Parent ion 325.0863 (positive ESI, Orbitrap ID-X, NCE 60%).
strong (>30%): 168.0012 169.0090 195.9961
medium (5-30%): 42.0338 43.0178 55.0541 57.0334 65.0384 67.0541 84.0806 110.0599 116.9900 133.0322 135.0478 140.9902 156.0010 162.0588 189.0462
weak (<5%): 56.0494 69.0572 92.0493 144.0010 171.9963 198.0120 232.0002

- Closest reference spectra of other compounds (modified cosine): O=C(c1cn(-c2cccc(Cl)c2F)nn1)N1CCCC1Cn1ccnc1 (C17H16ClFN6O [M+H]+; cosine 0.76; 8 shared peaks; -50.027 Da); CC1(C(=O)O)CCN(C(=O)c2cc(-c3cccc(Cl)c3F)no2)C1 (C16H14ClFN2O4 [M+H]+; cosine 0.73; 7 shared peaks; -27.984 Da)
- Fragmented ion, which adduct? [M+H]+
- Formula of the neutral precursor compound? C14H14ClFN4O2
- Best-matching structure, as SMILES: n1(-c2cccc(Cl)c2F)cc(C(=O)N2CC(O)(CC)C2)nn1
